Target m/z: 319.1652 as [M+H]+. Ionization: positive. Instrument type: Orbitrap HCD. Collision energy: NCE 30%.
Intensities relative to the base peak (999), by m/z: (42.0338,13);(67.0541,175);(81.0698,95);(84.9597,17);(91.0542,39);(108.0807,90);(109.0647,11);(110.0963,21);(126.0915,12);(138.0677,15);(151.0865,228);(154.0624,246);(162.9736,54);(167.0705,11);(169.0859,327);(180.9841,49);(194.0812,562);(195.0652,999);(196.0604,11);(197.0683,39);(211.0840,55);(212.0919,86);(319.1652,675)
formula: C17H22N2O4
rdbe: 8
smiles: COc1cc(C(=O)NN=C2CC3CCC2C3)cc(OC)c1OC
